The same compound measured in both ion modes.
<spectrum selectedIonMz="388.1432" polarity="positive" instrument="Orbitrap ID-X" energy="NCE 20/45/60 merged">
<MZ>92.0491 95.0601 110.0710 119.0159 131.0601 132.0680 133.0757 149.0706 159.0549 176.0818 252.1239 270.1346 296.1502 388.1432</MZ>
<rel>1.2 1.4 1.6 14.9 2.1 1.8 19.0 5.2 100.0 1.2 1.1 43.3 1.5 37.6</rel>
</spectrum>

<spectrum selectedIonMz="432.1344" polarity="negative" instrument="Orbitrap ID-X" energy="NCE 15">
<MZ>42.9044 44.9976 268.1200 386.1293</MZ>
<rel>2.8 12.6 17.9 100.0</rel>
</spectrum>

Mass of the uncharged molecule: 387.1359 from 388.1432 as [M+H]+; 387.1362 from 432.1344 as [M+HCOO]-.
1. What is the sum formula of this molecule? C18H21N5O3S
2. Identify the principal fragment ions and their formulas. from the [M+HCOO]- precursor, 386.1293 C18H20N5O3S-; 268.1200 C14H14N5O-
3. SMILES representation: Cc1nn(C2CCS(=O)(=O)C2)c(C)c1NC(=O)c1ccc2c(c1)ncn2C
